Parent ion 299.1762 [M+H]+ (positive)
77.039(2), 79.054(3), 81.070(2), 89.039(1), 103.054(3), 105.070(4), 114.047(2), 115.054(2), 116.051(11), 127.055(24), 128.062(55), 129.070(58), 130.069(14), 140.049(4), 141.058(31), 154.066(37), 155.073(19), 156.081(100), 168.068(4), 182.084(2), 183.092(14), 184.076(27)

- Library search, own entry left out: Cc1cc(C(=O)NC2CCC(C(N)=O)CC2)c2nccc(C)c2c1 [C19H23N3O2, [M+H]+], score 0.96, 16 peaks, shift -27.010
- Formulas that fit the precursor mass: C13H25F3N2S (-0.4 ppm), C18H22N2O2 (+2.7 ppm), C8H23FN8OS (-3.5 ppm), C12H24F2N2O4 (-5.0 ppm), C14H28ClFO3 (-7.3 ppm); 23 CHNOPSFCl formulas within 10 ppm
- State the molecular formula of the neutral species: C18H22N2O2
- Elemental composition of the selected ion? C18H23N2O2+
- Which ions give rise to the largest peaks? 184.076 C12H10NO+, 156.081 C11H10N+, 154.066 C11H8N+, 141.058 C10H7N+, 127.055 C10H7+
- Diagnostic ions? 77.039 = phenyl
- Resolved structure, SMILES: Cc1cc(C(=O)NCC2CCCC2O)c2nccc(C)c2c1
- Instrument: Bruker timsTOF Pro 2
- Which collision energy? 60 eV
- CCS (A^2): 173.1
